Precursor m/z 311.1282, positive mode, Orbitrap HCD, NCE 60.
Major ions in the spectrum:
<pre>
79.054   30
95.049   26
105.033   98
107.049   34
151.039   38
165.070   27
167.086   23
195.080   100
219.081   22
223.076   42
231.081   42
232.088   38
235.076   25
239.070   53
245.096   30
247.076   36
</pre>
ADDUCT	[M+H]+
FORMULA	C19H18O4
CLASS	Benzenoids > Phenanthrenes and derivatives > Phenanthrols
GROUPS	ketone; phenol; alcohol; benzene ring
SMILES	C1C(C)Cc2ccc3c(c2C1O)C(=O)c1cccc(O)c1C3O
NAME	1,7,8-trihydroxy-3-methyl-2,3,4,7-tetrahydro-1H-benzo[a]anthracen-12-one
